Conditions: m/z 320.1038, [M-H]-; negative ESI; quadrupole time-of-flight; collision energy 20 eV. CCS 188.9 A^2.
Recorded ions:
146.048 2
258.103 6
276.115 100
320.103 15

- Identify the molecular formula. C18H15N3O3
- Compound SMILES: O=C(O)C1Cc2ccccc2CN1C(=O)c1ccc2nccn2c1
